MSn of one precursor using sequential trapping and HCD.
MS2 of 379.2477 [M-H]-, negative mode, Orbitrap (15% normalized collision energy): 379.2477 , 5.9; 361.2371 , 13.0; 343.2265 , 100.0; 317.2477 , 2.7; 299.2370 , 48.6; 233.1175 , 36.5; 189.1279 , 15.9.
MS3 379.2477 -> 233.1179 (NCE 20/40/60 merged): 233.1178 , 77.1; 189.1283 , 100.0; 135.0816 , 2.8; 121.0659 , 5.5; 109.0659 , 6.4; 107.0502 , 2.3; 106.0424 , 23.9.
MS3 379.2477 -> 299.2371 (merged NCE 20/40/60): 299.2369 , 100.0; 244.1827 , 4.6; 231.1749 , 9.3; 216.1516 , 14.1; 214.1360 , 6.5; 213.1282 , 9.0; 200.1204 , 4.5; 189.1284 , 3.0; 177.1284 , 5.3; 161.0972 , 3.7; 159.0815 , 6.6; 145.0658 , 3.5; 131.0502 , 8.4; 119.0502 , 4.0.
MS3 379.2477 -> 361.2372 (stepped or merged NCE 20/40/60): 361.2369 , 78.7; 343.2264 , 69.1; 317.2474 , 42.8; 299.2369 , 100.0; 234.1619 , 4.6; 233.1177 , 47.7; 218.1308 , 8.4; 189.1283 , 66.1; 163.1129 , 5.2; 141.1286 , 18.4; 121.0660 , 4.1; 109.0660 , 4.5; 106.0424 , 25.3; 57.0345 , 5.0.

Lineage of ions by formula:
C22H35O5- -(C8H18O2)-> C14H17O3-
C22H35O5- -(CH4O4)-> C21H31O-
C22H35O5- -(H2O)-> C22H33O4-
{"formula": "C22H36O5", "smiles": "CCCCC(C)CC(O)C=CC1C(O)CC(=O)C1CCCCC=CC(=O)O", "name": "Limaprost"}
